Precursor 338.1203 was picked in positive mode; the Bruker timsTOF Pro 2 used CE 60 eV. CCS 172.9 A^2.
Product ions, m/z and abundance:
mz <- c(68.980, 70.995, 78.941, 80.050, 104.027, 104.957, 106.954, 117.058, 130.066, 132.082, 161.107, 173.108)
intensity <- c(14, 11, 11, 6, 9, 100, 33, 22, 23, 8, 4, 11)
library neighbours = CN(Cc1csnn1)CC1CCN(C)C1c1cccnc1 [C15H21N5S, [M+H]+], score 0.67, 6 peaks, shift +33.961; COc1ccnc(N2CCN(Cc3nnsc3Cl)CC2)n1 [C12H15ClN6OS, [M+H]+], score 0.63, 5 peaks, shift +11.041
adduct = [M+H]+
candidate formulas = C15H20ClN5S (+0.7 ppm), C11H23Cl2F2N3O2 (-1.5 ppm), C8H16F5N7S (+6.6 ppm); 62 CHNOPSFCl formulas within 10 ppm
formula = C15H20ClN5S
fragments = 161.107 C10H13N2+, 132.082 C9H10N+, 130.066 C9H8N+, 117.058 C8H7N+, 80.050 C5H6N+
smiles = CN(Cc1nnsc1Cl)CC1CCN(C)C1c1cccnc1
